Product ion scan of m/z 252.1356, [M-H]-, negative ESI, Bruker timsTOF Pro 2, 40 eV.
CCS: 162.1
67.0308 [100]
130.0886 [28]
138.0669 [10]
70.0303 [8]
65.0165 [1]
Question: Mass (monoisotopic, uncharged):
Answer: 253.1426
Question: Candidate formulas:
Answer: C12H19N3O3 (+0.9 ppm), C10H21F2N3S (+1.8 ppm), C11H24ClNO3 (-6.3 ppm), C12H19F4N (-9.8 ppm); 9 CHNOPSFCl formulas within 10 ppm
Question: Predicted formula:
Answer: C12H19N3O3
Question: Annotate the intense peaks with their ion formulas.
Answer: 138.0669 C6H8N3O-, 130.0886 C6H12NO2-, 70.0303 C3H4NO-, 67.0308 C3H3N2-
Question: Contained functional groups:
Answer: carboxylic acid; amide; pyrazole
Question: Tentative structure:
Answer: OC(=O)CC(CCC)NC(=O)CCn1cccn1
